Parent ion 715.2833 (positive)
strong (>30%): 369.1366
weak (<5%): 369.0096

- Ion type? [2M+Na]+
- Give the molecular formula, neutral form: C17H22N4O2S
- Report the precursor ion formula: C34H44N8NaO4S2+
- Calculate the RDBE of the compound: 9
- Instrument: Bruker timsTOF Pro 2
- CE: 20 eV
- CCS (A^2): 263.1
